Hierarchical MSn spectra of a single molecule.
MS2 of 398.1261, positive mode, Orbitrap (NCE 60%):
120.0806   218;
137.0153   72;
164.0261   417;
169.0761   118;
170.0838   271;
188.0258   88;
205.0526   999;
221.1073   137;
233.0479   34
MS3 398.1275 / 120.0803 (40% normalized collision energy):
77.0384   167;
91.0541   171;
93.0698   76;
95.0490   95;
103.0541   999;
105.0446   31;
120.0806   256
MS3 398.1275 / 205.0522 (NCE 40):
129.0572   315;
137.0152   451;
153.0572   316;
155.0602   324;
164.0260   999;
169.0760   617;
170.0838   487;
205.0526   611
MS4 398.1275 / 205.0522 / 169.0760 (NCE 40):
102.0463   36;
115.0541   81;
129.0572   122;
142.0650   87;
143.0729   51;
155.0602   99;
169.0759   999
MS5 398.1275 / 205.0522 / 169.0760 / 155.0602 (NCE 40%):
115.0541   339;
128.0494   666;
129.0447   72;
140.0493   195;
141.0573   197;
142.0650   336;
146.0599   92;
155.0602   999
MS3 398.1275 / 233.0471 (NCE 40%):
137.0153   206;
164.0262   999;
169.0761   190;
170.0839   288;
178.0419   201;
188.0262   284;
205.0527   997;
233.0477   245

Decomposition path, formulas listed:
C21H21ClN3O3+, minus C13H11ClN2O3 gives C8H10N+
C21H21ClN3O3+, minus C10H11NO3 gives C11H10ClN2+, minus ClH gives C11H9N2+, minus CH2 gives C10H7N2+
C21H21ClN3O3+, minus C9H11NO2 gives C12H10ClN2O+
{"adduct": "[M+H]+", "formula": "C21H20ClN3O3", "smiles": "Cc1[nH]nc(-c2ccc(Cl)cc2)c1CC(=O)NC(Cc1ccccc1)C(=O)O"}
